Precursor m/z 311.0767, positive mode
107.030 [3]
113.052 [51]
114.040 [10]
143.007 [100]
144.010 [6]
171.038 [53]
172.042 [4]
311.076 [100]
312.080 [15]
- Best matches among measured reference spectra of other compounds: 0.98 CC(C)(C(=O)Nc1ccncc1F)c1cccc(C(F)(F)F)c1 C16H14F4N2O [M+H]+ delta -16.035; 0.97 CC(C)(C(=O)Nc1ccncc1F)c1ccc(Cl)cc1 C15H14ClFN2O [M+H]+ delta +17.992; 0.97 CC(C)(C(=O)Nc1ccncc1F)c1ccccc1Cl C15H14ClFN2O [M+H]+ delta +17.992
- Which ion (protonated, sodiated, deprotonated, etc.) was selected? [M+H]+
- So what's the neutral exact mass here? 310.0684
- Neutral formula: C15H13ClF2N2O
- Give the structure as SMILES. CC(C)(C(=O)Nc1ccncc1F)c1ccc(Cl)cc1F
- Instrument: Bruker timsTOF Pro 2
- Which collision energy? 20/40/60 eV combined
- Collision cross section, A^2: 170.6
